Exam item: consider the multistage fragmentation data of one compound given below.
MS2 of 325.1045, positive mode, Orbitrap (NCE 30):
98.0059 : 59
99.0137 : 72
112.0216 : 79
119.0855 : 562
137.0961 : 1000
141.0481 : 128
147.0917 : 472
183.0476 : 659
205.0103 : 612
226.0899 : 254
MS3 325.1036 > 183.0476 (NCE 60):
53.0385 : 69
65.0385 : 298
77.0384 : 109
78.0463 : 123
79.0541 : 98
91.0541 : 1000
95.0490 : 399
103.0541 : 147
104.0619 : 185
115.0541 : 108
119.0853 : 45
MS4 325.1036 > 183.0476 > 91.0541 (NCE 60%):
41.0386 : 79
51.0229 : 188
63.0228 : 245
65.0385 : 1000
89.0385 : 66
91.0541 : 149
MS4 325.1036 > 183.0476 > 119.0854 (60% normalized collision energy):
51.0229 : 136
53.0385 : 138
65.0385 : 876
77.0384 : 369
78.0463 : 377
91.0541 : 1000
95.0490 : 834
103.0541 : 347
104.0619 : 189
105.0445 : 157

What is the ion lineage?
C15H21N2O2S2+ -(C6H10N2S)-> C9H11O2S+ -(O2S)-> C9H11+
Adduct	[M+H]+
Formula	C15H20N2O2S2
Smiles	Cc1cc(C)c(S(=O)(=O)N(C)CCc2nccs2)c(C)c1
